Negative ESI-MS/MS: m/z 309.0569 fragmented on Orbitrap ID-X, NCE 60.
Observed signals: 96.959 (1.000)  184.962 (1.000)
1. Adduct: [M+Cl]-
2. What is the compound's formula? C15H15ClN2O
3. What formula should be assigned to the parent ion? C15H15Cl2N2O-
